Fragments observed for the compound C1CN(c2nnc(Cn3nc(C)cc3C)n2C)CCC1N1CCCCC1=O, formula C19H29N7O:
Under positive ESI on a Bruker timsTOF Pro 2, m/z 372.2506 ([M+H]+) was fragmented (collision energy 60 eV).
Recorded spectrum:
idx	ProductMz	RelativeIntensity
1	68.050	5
2	82.066	19
3	94.066	5
4	95.086	6
5	100.076	19
6	108.081	6
7	109.077	43
8	110.097	34
9	111.067	27
10	122.097	5
11	123.067	17
12	137.083	8
13	137.108	20
14	138.092	100
15	152.107	5
16	165.104	15
17	165.139	21
18	166.123	34
19	193.134	6
20	219.135	13
Ion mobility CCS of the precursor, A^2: 193.9
